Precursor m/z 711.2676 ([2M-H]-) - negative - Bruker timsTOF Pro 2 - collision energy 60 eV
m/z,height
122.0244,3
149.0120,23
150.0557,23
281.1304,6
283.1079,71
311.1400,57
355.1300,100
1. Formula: C19H20N2O5
2. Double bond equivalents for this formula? 11
3. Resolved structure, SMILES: CN(CC(=O)Nc1ccc2c(c1)OCCO2)Cc1cccc(C(=O)O)c1
4. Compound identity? 3-[({[(2,3-dihydro-1,4-benzodioxin-6-yl)carbamoyl]methyl}(methyl)amino)methyl]benzoic acid
